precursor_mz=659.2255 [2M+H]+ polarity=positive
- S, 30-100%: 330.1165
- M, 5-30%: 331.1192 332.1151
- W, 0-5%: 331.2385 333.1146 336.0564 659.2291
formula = C18H19NO3S
precursor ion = C36H39N2O6S2+
instrument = Bruker timsTOF Pro 2
collision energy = 20 eV
ccs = 254.8
